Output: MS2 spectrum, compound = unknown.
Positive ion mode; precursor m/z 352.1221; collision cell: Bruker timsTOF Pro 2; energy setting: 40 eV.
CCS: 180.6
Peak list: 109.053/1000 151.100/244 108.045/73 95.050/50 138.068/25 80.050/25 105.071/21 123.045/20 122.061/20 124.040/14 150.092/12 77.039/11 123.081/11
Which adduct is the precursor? [M+H]+. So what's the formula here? C17H21NO5S. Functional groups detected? methoxy; aniline nitrogen; sulfonamide; benzene ring. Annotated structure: CCCOc1ccccc1NS(=O)(=O)c1cc(OC)ccc1OC.
